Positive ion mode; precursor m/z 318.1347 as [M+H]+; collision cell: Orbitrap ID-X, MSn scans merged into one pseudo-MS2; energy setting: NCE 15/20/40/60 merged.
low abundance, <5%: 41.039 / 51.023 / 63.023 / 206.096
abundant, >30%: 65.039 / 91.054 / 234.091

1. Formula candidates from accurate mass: C14H20FNO6 (-0.1 ppm), C10H16F5N5O (-0.2 ppm), C18H15N5O (-0.7 ppm); 21 CHNOPSFCl formulas within 5 ppm
2. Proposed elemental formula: C18H15N5O
3. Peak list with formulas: 234.091 C16H12NO+; 91.054 C7H7+
4. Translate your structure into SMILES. O=C(Nc1ncn[nH]1)c1cn(Cc2ccccc2)c2ccccc12
